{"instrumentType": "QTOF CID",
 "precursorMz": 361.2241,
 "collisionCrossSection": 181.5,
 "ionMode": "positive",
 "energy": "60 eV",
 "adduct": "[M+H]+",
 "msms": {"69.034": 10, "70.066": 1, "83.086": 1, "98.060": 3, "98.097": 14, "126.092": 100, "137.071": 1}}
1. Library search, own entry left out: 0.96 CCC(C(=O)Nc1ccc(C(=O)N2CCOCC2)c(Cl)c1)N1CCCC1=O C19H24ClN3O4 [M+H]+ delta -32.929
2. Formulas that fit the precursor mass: C19H28N4O3 (+1.9 ppm), C14H28F4N4O2 (+5.5 ppm), C18H32O7 (+5.6 ppm), C17H27F3N4O (+8.7 ppm), C11H29FN6O6 (+9.9 ppm); 29 CHNOPSFCl formulas within 10 ppm
3. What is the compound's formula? C19H28N4O3
4. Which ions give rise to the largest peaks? 126.092 C7H12NO+; 98.097 C6H12N+; 69.034 C4H5O+
5. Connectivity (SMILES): C(C)Oc1cccc(N2CCN(C(=O)C(CC)N3CCCC3=O)CC2)n1
